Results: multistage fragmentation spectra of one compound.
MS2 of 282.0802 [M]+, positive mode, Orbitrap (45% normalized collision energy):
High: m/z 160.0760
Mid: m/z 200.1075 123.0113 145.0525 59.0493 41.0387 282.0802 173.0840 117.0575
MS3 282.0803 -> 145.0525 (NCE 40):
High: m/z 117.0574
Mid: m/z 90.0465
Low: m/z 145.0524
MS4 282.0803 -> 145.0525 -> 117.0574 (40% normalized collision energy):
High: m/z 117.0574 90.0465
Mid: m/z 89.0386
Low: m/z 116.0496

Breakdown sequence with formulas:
C13H16NO4S+ -(C4H9O3S)-> C9H7NO+ -(CO)-> C8H7N+
FORMULA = C13H16NO4S+
SMILES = [n+]1(CCCS(=O)(=O)O)cccc2cc(OC)ccc21
